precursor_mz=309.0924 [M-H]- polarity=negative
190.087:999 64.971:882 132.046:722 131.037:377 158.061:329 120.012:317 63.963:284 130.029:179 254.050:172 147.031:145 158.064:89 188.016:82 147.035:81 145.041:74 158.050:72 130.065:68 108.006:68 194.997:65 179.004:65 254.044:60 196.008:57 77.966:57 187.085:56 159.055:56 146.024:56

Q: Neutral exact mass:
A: 310.0987
Q: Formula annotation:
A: C14H18N2O4S
Q: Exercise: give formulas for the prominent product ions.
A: 190.087 C11H12NO2-, 158.061 C10H8NO-, 132.046 C8H6NO-, 120.012 C3H6NO2S-, 64.971 HO2S-
Q: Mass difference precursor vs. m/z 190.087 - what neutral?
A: C3H5NO2S
Q: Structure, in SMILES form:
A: C=CCNS(=O)(=O)c1cccc(C(=O)N2CC(OC)C2)c1
Q: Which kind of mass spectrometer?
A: Bruker timsTOF Pro 2
Q: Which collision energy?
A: 40 eV
Q: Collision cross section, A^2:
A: 173.9
